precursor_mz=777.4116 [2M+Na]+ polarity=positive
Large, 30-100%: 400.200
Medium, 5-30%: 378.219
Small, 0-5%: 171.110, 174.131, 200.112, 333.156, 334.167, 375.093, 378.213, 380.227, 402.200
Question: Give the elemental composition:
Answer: C23H27N3O2
Question: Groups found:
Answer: amide; benzene ring; indole
Question: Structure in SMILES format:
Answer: CC(C)Cn1cc(C(=O)NCc2cccc(C(=O)NCC)c2)c2ccccc21
Question: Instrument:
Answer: Bruker timsTOF Pro 2
Question: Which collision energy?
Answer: 20/40/60 eV combined
Question: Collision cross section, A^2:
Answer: 274.4
